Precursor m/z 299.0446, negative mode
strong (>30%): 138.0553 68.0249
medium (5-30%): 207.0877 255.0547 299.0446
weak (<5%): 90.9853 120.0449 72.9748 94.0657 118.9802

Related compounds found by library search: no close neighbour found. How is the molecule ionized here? [M-H]-. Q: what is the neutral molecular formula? C10H12N4O5S. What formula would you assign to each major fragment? 255.0547 C9H11N4O3S-, 207.0877 C9H11N4O2-, 138.0553 C7H8NO2-, 68.0249 C2H2N3-. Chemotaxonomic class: Amino acids, peptides, and analogues. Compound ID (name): Tazobactam. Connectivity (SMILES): CC1(Cn2ccnn2)C(C(=O)O)N2C(=O)CC2S1(=O)=O. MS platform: Orbitrap ID-X. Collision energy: NCE 15%.
